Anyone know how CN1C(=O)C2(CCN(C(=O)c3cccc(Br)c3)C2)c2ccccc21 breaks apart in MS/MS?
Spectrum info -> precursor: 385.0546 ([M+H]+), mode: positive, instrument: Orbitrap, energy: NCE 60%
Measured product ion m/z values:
weak (0-5%): 186.0911,172.0755
medium (5-30%): 172.9594,94.0409
strong (30-100%): 182.9438
